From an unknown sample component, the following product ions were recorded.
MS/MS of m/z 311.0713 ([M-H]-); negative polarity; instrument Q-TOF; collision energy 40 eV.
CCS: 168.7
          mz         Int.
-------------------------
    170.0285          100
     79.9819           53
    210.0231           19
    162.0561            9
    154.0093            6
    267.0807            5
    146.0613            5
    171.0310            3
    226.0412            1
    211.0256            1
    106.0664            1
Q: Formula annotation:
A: C13H16N2O5S
Q: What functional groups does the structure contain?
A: carboxylic acid; amide; sulfonamide; benzene ring; pyrrolidine
Q: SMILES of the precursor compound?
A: Cc1cc(C(=O)N2CCC(C(=O)O)C2)ccc1S(N)(=O)=O
